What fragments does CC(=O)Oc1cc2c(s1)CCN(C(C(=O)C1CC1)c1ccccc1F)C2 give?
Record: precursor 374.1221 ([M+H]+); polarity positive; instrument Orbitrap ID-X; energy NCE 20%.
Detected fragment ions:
m/z:
177.0713 206.0978 332.1120 374.1228
height:
54 1000 37 40
